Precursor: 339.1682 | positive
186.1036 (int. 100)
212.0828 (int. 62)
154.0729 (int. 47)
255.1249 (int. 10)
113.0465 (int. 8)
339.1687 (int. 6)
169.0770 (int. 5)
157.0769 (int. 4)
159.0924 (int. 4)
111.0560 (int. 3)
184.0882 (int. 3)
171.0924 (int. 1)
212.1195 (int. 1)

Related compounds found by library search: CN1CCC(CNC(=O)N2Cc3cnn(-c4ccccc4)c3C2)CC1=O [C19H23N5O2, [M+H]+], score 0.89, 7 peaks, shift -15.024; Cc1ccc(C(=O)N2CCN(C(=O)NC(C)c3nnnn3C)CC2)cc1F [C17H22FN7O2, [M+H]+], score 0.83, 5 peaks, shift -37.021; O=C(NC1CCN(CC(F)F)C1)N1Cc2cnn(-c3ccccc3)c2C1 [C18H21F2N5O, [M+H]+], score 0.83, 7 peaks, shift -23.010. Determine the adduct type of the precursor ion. [M+H]+. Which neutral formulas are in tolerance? C16H18N8O (+1.7 ppm), C8H19F5N8O (+2.1 ppm), C15H28ClFN2OS (+4.2 ppm), C13H24F2N4O2S (+6.3 ppm), C14H26O9 (+9.6 ppm); 45 CHNOPSFCl formulas within 10 ppm. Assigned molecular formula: C16H18N8O. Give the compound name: N-[1-(1-methyl-1H-1,2,3,4-tetrazol-5-yl)ethyl]-1-phenyl-1H,4H,5H,6H-pyrrolo[3,4-c]pyrazole-5-carboxamide. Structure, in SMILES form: CC(NC(=O)N1Cc2cnn(-c3ccccc3)c2C1)c1nnnn1C. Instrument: Bruker timsTOF Pro 2. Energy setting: 20 eV. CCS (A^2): 187.5.
